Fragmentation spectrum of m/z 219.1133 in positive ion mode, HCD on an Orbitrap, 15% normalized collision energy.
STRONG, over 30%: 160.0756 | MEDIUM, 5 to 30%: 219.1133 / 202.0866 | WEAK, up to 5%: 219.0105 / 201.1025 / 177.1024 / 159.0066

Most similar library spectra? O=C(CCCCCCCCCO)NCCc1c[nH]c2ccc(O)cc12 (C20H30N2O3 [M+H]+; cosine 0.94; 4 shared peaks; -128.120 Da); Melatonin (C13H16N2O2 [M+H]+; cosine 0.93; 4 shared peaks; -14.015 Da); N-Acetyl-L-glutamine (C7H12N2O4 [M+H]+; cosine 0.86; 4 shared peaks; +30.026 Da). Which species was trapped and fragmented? [M+H]+. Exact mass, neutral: 218.1055. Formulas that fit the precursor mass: C12H14N2O2 (+2.3 ppm), C9H15FN2O3 (-3.0 ppm). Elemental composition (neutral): C12H14N2O2. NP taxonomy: Alkaloids > Tryptophan alkaloids > Simple indole alkaloids. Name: N-Acetyl-5-hydroxytryptamine. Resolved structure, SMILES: CC(=O)NCCc1c[nH]c2ccc(O)cc12.
